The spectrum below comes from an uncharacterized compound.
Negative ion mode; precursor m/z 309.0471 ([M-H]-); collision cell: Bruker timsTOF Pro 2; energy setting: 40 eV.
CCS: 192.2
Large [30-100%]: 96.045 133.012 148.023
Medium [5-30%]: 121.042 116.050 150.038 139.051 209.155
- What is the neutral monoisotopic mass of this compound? 310.0543
- State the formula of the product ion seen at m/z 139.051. C6H7N2O2-
- Which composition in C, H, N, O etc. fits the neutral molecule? C14H15ClN2O2S
- SMILES: Cc1noc(C)c1C(=O)NC1CCCc2sc(Cl)cc21
- So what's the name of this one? N-(2-chloro-4,5,6,7-tetrahydro-1-benzothiophen-4-yl)-3,5-dimethyl-1,2-oxazole-4-carboxamide
